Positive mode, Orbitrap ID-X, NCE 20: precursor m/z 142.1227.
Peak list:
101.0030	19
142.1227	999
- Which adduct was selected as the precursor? [M+H]+
- Formulas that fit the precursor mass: C8H15NO (+0.4 ppm)
- Predicted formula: C8H15NO
- What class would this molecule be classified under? Alkaloids and derivatives / Tropane alkaloids
- NP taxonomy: Alkaloids / Ornithine alkaloids / Tropane alkaloids
- Which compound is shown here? Tropine
- Top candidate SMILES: C1C(O)CC2CCC1N2C
- Best-documented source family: Solanaceae
